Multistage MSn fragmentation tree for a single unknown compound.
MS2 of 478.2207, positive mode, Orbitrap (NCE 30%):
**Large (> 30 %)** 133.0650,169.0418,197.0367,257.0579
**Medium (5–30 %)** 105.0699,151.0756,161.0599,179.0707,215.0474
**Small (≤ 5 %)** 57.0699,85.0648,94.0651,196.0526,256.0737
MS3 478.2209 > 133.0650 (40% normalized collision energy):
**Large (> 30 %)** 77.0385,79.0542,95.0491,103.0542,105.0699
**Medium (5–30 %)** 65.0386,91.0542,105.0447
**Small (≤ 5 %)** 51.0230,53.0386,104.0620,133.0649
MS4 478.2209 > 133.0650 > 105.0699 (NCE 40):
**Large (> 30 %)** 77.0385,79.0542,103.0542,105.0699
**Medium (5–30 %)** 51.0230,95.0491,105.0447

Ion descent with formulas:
C22H37ClNO8+ -(C13H28ClNO7)-> C9H9O+ -(CO)-> C8H9+
{"adduct": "[M+NH4]+", "formula": "C22H33ClO8", "class": "Monoterpenoids", "smiles": "CC(=O)OC1CC2C(COC(=O)CC(C)C)=COC(OC(=O)CC(C)C)C2C1(O)CCl", "name": "Chlorovaltrate K"}
